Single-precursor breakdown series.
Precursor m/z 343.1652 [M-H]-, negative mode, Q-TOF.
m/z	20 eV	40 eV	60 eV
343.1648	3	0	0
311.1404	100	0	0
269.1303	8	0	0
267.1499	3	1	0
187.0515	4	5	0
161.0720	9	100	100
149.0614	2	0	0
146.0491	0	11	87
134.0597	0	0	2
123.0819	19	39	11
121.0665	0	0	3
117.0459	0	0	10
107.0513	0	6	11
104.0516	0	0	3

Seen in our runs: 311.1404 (C18H19N2O3-) tops the low-energy scan, 161.0720 (C9H9N2O-) tops the high-energy scan.
Fragment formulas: 311.1404 C18H19N2O3-, 161.0720 C9H9N2O-, 146.0491 C8H6N2O-, 123.0819 C8H11O-, 117.0459 C7H5N2-, 107.0513 C7H7O-. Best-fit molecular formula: C19H24N2O4. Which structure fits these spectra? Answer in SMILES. C1(CC(=O)Nc2cccc3c2CN(C)C3=O)(CC(=O)OC)CCCC1.
